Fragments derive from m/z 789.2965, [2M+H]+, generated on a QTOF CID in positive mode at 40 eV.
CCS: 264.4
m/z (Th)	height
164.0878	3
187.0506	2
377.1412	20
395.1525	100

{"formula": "C21H19FN4O3", "groups": "amide; lactam; benzene ring; aryl fluoride", "smiles": "C1(NC(=O)c2cccc(-c3nnc(C)o3)c2)CCCN(c2ccccc2F)C1=O", "name": "N-[1-(2-fluorophenyl)-2-oxopiperidin-3-yl]-3-(5-methyl-1,3,4-oxadiazol-2-yl)benzamide"}
